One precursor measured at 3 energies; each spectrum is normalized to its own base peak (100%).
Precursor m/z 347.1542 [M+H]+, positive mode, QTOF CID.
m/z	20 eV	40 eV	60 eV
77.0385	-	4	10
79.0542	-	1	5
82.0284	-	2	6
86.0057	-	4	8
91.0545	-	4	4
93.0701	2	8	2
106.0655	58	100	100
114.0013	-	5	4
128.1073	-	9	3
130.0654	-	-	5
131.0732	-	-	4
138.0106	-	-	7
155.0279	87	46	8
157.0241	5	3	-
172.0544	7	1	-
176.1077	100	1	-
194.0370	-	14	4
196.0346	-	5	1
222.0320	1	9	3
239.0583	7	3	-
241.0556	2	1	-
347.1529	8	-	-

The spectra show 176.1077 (C11H14NO+) as the strongest signal at low energy, with 106.0655 (C7H8N+) taking its place at high energy.
FORMULA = C17H22N4O2S
NAME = N-[(4-butanamidophenyl)methyl]-3-methyl-5-(methylamino)-1,2-thiazole-4-carboxamide
SMILES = CCCC(=O)Nc1ccc(CNC(=O)c2c(C)nsc2NC)cc1
